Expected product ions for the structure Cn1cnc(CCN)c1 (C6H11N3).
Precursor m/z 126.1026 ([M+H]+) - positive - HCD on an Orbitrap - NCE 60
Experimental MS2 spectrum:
41.0385 49
42.0338 41
55.0541 13
56.0493 16
67.0414 74
68.0493 100
81.0445 25
81.0571 10
82.0649 21
96.0680 13
97.0758 11
109.0759 54
